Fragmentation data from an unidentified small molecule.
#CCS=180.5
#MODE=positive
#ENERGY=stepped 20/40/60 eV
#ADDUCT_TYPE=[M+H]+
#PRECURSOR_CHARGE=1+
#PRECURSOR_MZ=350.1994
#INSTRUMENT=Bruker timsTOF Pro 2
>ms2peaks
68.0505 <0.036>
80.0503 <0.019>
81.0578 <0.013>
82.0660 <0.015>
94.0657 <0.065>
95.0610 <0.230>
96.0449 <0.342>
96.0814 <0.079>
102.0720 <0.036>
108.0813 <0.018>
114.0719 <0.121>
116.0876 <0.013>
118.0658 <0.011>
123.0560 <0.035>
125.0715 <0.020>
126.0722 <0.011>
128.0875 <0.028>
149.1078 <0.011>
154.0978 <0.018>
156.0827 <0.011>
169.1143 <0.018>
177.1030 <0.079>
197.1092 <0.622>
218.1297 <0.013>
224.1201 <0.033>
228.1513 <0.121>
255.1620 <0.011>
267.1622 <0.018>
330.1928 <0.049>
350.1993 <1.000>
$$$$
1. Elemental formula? C17H24FN5O2
2. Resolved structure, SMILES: Cc1cc(CN2CC(F)CC2CN(C)C(=O)Cc2cnn(C)c2)on1
